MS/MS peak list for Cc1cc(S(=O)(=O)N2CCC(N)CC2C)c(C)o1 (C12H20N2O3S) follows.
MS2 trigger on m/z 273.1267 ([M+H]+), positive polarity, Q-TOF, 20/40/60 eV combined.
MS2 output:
256.101 100 C12H18NO3S+
159.012 84 C6H7O3S+
111.045 30
188.038 27 C7H10NO3S+
202.054 16 C8H12NO3S+
273.128 13 C12H21N2O3S+
192.139 5
95.050 4 C6H7O+
